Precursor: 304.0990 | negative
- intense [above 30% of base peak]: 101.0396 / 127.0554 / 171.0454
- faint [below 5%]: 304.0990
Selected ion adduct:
[M-H]-
Possible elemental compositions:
C12H21ClN3O2P (+0.9 ppm), C12H15N7OS (+1.3 ppm), C19H15NO3 (+3.5 ppm), C11H16F5NO3 (+4.1 ppm), C17H17F2NS (+4.3 ppm); 23 CHNOPSFCl formulas within 5 ppm
Chemical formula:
C19H15NO3
Candidate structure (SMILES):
Cc1cccc(NC(=O)c2ccc(C(=O)c3ccccc3)o2)c1
MS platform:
Orbitrap ID-X
CE:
NCE 30%
